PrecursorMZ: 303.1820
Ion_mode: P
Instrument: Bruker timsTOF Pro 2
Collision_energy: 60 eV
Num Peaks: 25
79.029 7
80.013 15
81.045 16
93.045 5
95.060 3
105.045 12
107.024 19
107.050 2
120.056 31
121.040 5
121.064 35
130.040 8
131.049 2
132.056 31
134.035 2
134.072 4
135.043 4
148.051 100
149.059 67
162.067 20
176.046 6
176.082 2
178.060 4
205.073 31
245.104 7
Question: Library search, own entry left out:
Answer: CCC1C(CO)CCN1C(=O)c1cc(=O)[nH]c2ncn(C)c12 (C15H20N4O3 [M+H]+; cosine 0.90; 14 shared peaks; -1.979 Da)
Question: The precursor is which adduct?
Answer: [M+H]+
Question: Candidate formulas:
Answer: C16H22N4O2 (+1.5 ppm), C13H23FN4O3 (-2.3 ppm), C11H22F4N4O (+5.8 ppm); 16 CHNOPSFCl formulas within 10 ppm
Question: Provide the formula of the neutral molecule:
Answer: C16H22N4O2
Question: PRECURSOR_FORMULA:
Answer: C16H23N4O2+
Question: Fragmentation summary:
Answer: 148.051 C7H6N3O+, 132.056 C7H6N3+, 121.064 C8H9O+
Question: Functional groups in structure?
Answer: amide; pyridine; pyrrolidine; imidazole
Question: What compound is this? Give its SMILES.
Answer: CC(C)CC1CCN(C(=O)c2cc(=O)[nH]c3ncn(C)c23)C1
Question: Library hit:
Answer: 1-methyl-7-[3-(2-methylpropyl)pyrrolidine-1-carbonyl]-1H,4H,5H-imidazo[4,5-b]pyridin-5-one
